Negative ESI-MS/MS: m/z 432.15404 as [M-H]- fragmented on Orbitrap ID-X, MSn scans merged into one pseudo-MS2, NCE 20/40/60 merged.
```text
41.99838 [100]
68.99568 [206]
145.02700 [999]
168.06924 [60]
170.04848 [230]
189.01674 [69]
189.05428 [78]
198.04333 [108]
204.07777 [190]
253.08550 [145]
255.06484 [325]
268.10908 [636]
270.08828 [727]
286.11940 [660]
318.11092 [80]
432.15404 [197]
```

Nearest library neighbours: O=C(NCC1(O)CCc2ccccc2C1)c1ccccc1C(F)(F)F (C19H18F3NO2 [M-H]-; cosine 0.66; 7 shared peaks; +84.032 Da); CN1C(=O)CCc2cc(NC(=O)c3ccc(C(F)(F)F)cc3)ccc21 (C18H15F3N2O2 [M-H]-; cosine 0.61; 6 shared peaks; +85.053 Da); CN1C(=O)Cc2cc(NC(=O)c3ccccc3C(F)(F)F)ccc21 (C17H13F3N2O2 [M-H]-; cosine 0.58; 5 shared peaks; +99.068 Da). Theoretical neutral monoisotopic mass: 433.1613. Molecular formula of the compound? C22H22F3N3O3. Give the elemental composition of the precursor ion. C22H21F3N3O3-. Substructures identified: ketone, benzene ring, pyrimidine, trifluoromethyl. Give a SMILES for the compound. Cn1c2c(c(=O)n(C)c1=O)C(c1ccc(C(F)(F)F)cc1)C1=C(CC(C)(C)CC1=O)N2.
